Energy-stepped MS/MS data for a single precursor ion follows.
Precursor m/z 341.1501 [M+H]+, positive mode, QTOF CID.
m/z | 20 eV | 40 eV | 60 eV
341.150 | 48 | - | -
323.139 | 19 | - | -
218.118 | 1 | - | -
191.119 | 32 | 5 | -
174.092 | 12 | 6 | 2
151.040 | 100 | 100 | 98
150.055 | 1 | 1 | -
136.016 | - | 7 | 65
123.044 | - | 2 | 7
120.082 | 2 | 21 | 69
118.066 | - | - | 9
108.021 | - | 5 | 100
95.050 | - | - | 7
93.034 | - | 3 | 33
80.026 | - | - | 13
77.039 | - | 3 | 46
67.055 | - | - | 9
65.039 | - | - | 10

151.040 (C8H7O3+) is most intense at low collision energy but is overtaken by 108.021 (C6H4O2+) at high collision energy.
What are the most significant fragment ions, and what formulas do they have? 323.139 C19H19N2O3+, 191.119 C11H15N2O+, 174.092 C11H12NO+, 151.040 C8H7O3+, 120.082 C8H10N+, 108.021 C6H4O2+, 93.034 C6H5O+, 80.026 C5H4O+
Elemental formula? C19H20N2O4
Structure, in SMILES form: COc1cccc(C(=O)NC2CC(C)N(c3ccccc3)C2=O)c1O
Which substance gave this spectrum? 2-hydroxy-3-methoxy-N-(5-methyl-2-oxo-1-phenylpyrrolidin-3-yl)benzamide
